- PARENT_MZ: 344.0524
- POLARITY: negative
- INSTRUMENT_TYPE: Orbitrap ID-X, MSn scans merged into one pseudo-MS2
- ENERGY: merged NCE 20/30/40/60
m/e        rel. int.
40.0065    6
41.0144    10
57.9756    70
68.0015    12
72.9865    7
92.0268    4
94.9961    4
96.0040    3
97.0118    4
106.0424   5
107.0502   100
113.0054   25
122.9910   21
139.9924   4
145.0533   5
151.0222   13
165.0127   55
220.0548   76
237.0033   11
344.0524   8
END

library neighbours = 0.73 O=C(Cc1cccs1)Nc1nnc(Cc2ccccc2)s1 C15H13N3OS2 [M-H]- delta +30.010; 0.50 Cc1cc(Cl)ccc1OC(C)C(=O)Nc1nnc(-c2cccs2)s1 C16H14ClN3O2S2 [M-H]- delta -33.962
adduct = [M-H]-
formula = C16H15N3O2S2
precursor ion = C16H14N3O2S2-
fragments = 220.0548 C10H10N3OS-; 122.9910 C6H3OS-; 113.0054 C3H3N3S-; 107.0502 C7H7O-; 106.0424 C7H6O-; 97.0118 C5H5S-; 94.9961 C5H3S-; 92.0268 C6H4O-
name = N-{5-[(4-methylphenoxy)methyl]-1,3,4-thiadiazol-2-yl}-2-(2-thienyl)acetamide
smiles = Cc1ccc(OCc2nnc(NC(=O)Cc3cccs3)s2)cc1
